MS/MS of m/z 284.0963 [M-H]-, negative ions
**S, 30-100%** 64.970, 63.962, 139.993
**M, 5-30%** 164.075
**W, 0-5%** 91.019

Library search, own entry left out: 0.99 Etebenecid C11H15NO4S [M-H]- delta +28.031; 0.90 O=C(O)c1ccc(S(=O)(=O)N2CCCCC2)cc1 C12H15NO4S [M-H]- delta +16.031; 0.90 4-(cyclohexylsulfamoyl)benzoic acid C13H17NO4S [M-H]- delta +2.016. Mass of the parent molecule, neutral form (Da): 285.1035. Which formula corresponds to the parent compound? C13H19NO4S. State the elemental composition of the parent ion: C13H18NO4S-. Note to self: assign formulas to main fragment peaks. 164.075 C6H14NO2S-, 139.993 C6H4O2S-, 91.019 C6H3O-, 64.970 HO2S-, 63.962 O2S-. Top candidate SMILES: CCCN(CCC)S(=O)(=O)c1ccc(C(=O)O)cc1. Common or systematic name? probenecid. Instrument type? Orbitrap ID-X. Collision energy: 60% (normalized).
